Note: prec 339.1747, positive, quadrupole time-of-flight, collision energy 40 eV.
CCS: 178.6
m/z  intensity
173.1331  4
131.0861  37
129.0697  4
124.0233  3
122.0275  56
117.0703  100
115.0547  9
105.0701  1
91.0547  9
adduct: [M+H]+
formula: C17H26N2O3S
smiles: CC(C)C1CC(CNC(=O)CN(C)S(C)(=O)=O)c2ccccc21
